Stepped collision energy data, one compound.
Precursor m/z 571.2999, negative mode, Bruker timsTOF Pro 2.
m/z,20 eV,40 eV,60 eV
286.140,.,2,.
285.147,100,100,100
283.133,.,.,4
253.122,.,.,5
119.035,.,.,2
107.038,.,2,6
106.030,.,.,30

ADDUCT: [2M-H]-
FRAGMENTS: 285.147 C14H17N6O-, 106.030 C6H4NO-
FORMULA: C14H18N6O
NAME: 5-({[(2S,3R)-2-(1-ethyl-1H-pyrazol-4-yl)oxolan-3-yl]methyl}amino)-1H-pyrazole-4-carbonitrile
SMILES: CCn1cc(C2OCCC2CNc2[nH]ncc2C#N)cn1
